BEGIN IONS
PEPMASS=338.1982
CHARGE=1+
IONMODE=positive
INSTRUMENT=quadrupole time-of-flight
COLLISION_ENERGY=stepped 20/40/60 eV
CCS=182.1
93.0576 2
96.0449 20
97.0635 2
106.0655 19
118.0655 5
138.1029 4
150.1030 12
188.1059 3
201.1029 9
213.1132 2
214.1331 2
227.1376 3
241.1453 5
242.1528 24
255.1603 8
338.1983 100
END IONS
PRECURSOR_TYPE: [M+H]+. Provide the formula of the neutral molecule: C19H23N5O. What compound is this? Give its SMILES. Cc1cc(CNc2ccc(Cc3nnc4n3CCCCC4)cc2)on1.
